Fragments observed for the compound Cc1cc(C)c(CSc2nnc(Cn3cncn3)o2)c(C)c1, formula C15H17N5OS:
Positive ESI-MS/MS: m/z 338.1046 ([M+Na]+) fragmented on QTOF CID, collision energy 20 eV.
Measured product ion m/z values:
[91.051, 2]
[133.101, 100]
[224.115, 10]
[224.121, 9]
[338.103, 25]
